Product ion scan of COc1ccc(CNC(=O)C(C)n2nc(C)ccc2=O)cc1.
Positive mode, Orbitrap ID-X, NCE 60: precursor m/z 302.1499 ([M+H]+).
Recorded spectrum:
68.0491 = 32 C4H6N+
78.0460 = 21 C6H6+
91.0538 = 52 C7H7+
95.0487 = 36 C6H7O+
96.0440 = 31
109.0756 = 27 C6H9N2+
111.0549 = 110 C5H7N2O+
121.0644 = 949 C8H9O+
137.0705 = 1000 C7H9N2O+
